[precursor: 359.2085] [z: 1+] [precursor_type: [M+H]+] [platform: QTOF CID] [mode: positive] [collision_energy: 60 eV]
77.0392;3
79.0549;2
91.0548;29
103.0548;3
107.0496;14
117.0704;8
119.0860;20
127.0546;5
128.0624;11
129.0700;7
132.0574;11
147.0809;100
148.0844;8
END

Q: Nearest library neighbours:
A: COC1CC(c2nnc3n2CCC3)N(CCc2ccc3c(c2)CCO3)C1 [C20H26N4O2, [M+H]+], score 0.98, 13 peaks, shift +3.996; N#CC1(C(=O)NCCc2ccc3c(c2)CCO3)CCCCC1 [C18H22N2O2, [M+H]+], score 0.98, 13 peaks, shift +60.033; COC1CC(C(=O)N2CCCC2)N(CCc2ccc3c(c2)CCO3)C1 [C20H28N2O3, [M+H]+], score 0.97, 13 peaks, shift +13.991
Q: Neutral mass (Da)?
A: 358.2005
Q: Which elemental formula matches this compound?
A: C19H26N4O3
Q: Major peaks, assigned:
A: 147.0809 C10H11O+; 132.0574 C7H6N3+; 129.0700 C10H9+; 128.0624 C10H8+; 119.0860 C9H11+; 117.0704 C9H9+; 107.0496 C7H7O+; 91.0548 C7H7+
Q: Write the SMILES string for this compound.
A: CCn1c(C2CC(OC)CN2CCc2ccc3c(c2)CCO3)n[nH]c1=O
